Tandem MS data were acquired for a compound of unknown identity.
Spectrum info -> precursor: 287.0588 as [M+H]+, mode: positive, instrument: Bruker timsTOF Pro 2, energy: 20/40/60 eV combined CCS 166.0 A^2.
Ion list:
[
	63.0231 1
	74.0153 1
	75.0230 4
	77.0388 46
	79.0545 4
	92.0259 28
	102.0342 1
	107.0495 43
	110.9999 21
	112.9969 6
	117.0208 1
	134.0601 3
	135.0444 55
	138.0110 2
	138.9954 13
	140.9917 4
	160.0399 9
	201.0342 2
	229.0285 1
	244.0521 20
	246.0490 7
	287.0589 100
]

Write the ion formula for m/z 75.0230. C6H3+
Which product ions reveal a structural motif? 77.0388 = phenyl
MolecularFormula: C15H11ClN2O2
rdbe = 11
Best-matching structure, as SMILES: c1(-c2cccc(Cl)c2)nnc(-c2cccc(OC)c2)o1
